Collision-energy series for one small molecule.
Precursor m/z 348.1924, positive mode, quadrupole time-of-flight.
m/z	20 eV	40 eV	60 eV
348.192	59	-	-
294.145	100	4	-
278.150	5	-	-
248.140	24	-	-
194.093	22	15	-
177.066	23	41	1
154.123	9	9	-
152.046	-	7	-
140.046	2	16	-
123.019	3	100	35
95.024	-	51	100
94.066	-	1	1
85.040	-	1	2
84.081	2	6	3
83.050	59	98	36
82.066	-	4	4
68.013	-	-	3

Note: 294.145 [C14H20N3O4+] is the top peak at low CE, replaced by 95.024 [C4H3N2O+] once the energy is high.
1. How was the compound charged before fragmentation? [M+H]+
2. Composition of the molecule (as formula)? C18H25N3O4
3. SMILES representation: CCC1CN(C(=O)c2cnc(OCC3CC3)cn2)CC2(CCOC2)O1
4. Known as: 9-[5-(cyclopropylmethoxy)pyrazine-2-carbonyl]-7-ethyl-2,6-dioxa-9-azaspiro[4.5]decane
